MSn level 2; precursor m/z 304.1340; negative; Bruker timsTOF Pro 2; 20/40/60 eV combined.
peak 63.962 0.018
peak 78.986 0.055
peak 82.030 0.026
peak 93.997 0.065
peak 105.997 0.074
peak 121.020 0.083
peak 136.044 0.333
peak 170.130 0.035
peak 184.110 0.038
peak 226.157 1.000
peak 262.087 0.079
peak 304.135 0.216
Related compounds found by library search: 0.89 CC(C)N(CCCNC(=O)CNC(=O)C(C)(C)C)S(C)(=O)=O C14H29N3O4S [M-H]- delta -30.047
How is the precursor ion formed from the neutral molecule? [M-H]-
What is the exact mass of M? 305.1409
Anyone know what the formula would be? C12H23N3O4S
Molecular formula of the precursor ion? C12H22N3O4S-
Fragment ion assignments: 262.087 C9H16N3O4S-, 226.157 C11H20N3O2-, 184.110 C8H14N3O2-, 136.044 C4H10NO2S-, 121.020 C3H7NO2S-, 105.997 C2H4NO2S-, 93.997 CH4NO2S-, 78.986 CH3O2S-
Can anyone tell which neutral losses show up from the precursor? C3H6 (propene) to 262.087
Give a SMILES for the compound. CC(C)N(CCCNC(=O)C1CCC(=O)N1)S(C)(=O)=O
Known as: 5-oxo-N-{3-[N-(propan-2-yl)methanesulfonamido]propyl}pyrrolidine-2-carboxamide
